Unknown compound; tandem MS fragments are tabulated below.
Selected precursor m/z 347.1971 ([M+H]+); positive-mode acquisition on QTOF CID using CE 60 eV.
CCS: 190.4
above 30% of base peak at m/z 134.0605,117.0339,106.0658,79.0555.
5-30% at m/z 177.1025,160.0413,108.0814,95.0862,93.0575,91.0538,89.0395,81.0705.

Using [M+H]+, the arithmetic 347.1971 - 1.0073 gives 346.1898 Da for M.
39 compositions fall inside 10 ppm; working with C19H26N2O4 (+1.6 ppm; RDBE 8).
Going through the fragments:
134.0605 C8H8NO+, loss of C11H19NO3
117.0339 C8H5O+, loss of C11H22N2O3
108.0814 C7H10N+, loss of C12H17NO4
106.0658 C7H8N+, loss of C12H19NO4
95.0862 C7H11+, loss of C12H16N2O4
91.0538 C7H7+, loss of C12H20N2O4
89.0395 C7H5+, loss of C12H22N2O4
81.0705 C6H9+, loss of C13H18N2O4
79.0555 C6H7+, loss of C13H20N2O4
Cleavage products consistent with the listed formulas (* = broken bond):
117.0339 *C(=O)c1ccc(*)c(C)c1
108.0814 *Nc1ccc(*)cc1C
106.0658 *Nc1ccc(*)cc1C
95.0862 *CC1(*)CCCCC1
Our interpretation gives 1-({[4-(ethylcarbamoyl)-2-methylphenyl]carbamoyl}methyl)cyclohexane-1-carboxylic acid (C19H26N2O4): CCNC(=O)c1ccc(NC(=O)CC2(C(=O)O)CCCCC2)c(C)c1
